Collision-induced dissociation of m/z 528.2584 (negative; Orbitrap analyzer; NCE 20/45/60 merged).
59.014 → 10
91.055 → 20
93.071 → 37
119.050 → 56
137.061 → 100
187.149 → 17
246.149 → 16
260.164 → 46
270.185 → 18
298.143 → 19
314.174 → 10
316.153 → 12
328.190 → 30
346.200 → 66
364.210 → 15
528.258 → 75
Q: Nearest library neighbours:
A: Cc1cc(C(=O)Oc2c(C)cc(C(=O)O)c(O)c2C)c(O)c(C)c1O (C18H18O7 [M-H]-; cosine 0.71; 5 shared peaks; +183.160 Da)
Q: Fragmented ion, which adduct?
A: [M-H]-
Q: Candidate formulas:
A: C25H43N3O5S2 (+2.4 ppm), C23H46ClFN3O3PS (-2.5 ppm), C24H44N5O2PS2 (-3.3 ppm), C29H39NO8 (-3.6 ppm); 104 CHNOPSFCl formulas within 5 ppm
Q: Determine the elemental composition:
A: C29H39NO8
Q: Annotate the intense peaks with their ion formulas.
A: 260.164 C16H22NO2-, 137.061 C8H9O2-, 119.050 C8H7O-
Q: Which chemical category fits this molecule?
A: Carboxylic acids and derivatives / Amino acids, peptides, and analogues
Q: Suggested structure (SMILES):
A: C1(OC)C2=C(C(=O)N(C(CCC(=O)O)C(=O)O)C2)C2(C)CCCC(C)(C)C2C1OC(=O)C=CC=CC=CC
